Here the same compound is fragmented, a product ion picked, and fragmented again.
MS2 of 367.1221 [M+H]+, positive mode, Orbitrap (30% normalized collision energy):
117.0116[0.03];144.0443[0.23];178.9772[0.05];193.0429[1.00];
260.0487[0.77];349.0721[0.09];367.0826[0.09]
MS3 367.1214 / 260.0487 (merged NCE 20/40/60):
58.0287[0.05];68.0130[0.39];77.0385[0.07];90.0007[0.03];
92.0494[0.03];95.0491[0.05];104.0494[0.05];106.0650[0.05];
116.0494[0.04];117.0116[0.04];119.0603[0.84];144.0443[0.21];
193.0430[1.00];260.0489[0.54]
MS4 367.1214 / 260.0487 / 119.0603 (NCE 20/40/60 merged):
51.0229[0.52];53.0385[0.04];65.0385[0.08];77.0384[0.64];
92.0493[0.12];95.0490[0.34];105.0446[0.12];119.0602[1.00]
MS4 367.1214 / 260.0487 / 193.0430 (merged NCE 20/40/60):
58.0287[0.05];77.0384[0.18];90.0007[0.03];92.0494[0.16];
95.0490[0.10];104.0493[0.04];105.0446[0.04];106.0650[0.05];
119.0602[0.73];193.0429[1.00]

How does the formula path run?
C19H19N4O2S+, minus C7H9N gives C12H10N3O2S+
Assigned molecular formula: C19H18N4O2S. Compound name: 2-[(6-amino-4-oxo-1-phenyl-1,4-dihydro-2-pyrimidinyl)thio]-N-(4-methylphenyl)acetamide. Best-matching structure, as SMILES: Cc1ccc(NC(=O)CSc2nc(=O)cc(N)n2-c2ccccc2)cc1.
